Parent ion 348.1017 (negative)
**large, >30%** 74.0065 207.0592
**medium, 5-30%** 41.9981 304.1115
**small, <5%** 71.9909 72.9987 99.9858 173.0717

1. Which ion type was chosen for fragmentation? [M-H]-
2. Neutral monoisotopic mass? 349.1096
3. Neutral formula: C16H19N3O4S
4. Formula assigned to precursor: C16H18N3O4S-
5. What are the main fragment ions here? 304.1115 C15H18N3O2S-, 207.0592 C10H11N2OS-, 74.0065 C2H4NS-
6. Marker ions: 41.9981 = cyanate
7. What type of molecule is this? Lactams / Beta lactams
8. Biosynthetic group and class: Amino acids and Peptides; β-lactams
9. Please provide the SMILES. CC1(C)SC2C(NC(=O)C(N)c3ccccc3)C(=O)N2C1C(=O)O
10. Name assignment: Ampicillin
11. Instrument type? Orbitrap ID-X
12. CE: NCE 15/20/60 merged
